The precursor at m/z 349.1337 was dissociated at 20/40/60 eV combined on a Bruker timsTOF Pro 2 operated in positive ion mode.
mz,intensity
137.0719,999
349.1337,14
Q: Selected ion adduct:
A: [M+H]+
Q: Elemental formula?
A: C16H20N4O3S
Q: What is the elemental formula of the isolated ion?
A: C16H21N4O3S+
Q: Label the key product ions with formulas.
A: 137.0719 C7H9N2O+
Q: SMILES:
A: Cc1nn(C)c(C)c1C(=O)N1CCC(c2ncc(C(=O)O)s2)CC1
